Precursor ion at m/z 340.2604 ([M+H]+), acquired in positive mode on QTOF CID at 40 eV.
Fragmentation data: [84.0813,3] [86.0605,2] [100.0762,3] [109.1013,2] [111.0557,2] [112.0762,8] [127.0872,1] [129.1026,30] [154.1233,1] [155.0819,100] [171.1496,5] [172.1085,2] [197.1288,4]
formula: C18H33N3O3
groups: tertiary amine, urea, morpholine, pyrrolidine
smiles: C1C(N2CCOCC2)CN(C(=O)NC2CCOC(C(C)C)C2)C1C
